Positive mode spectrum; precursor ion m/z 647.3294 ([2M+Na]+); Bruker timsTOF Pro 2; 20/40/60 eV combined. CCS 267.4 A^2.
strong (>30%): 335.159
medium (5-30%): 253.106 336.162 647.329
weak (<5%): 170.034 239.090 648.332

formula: C16H20N6O
fragments: 335.159 C16H20N6NaO+, 253.106 C12H14N4NaO+, 239.090 C11H12N4NaO+
smiles: n1ccc2[nH]c(CN3CCCCC3c3ccnn3C)cc(=O)n12
